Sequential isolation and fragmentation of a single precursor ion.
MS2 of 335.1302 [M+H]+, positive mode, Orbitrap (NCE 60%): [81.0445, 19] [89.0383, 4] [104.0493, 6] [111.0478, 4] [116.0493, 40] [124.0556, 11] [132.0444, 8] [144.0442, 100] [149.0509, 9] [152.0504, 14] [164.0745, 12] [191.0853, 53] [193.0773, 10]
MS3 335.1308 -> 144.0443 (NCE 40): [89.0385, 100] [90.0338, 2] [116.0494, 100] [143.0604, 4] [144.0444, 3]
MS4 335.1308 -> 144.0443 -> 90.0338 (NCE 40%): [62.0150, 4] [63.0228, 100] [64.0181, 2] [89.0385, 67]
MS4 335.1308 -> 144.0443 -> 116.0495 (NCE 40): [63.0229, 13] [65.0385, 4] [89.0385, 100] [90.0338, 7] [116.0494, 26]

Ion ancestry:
C19H16FN4O+ -(C10H10FN3)-> C9H6NO+ -(C3H2O)-> C6H4N+
C19H16FN4O+ -(C10H10FN3)-> C9H6NO+ -(CO)-> C8H6N+
Formula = C19H15FN4O
Smiles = Cc1c(C#N)cccc1C(=O)Nc1ccc(-n2ccnc2C)c(F)c1
